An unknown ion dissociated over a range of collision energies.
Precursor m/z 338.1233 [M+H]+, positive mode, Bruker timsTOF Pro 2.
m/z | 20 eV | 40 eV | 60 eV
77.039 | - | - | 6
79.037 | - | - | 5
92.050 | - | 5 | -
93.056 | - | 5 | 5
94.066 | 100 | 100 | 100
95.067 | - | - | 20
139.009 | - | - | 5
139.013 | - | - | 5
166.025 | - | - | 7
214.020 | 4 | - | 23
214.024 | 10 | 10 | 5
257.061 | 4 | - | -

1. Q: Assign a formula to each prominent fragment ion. 94.066 C6H8N+
2. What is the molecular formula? C15H14F3N5O
3. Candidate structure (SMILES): CN(Cc1cccn1C)C(=O)c1cc2nccc(C(F)(F)F)n2n1
